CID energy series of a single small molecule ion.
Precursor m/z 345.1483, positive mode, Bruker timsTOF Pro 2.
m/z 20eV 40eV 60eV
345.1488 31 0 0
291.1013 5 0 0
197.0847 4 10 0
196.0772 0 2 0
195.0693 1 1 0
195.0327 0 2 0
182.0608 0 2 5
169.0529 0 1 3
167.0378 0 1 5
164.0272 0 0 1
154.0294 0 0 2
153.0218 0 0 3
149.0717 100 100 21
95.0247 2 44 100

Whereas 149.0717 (C8H9N2O+) is the most intense fragment under gentle conditions, 95.0247 (C4H3N2O+) prevails under harsh ones.
Question: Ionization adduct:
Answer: [M+H]+
Question: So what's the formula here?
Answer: C18H21ClN4O
Question: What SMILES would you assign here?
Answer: CN1CCCN(C(=O)c2cnn(C3CCC3)c2)c2cc(Cl)ccc21
